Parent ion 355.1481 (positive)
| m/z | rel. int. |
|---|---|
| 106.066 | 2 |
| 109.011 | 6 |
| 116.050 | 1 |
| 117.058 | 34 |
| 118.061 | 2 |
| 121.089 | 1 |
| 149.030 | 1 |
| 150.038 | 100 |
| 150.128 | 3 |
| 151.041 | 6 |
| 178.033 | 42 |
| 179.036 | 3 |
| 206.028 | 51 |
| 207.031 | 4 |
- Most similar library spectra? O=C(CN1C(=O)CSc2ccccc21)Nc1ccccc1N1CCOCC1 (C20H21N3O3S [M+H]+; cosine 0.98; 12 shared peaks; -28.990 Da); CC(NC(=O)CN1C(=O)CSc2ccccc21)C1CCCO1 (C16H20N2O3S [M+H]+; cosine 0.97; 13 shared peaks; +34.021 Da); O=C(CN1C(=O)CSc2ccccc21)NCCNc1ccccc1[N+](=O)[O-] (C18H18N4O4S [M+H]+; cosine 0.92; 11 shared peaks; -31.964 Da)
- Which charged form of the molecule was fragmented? [M+H]+
- Determine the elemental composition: C20H22N2O2S
- Peak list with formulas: 206.028 C10H8NO2S+; 178.033 C9H8NOS+; 150.038 C8H8NS+
- Total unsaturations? 11
- What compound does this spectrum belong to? N-(2,5-dimethylphenyl)-N-ethyl-2-(3-oxo-3,4-dihydro-2H-1,4-benzothiazin-4-yl)acetamide
- Resolved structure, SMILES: CCN(C(=O)CN1C(=O)CSc2ccccc21)c1cc(C)ccc1C
- Instrument: Bruker timsTOF Pro 2
- Collision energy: 20/40/60 eV combined
- Collision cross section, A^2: 175.6
